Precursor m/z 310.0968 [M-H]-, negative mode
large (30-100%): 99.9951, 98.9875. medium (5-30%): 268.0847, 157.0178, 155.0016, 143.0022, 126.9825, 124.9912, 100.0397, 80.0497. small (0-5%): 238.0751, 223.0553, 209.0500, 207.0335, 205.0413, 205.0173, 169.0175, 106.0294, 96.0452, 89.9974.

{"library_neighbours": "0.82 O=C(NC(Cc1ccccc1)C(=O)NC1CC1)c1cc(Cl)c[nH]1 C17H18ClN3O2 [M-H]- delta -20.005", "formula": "C14H18ClN3O3", "smiles": "CC(=O)N1CCOC2CCN(C(=O)c3cc(Cl)c[nH]3)CC21", "instrument": "Bruker timsTOF Pro 2", "collision_energy": "60 eV", "ccs": "170.0"}
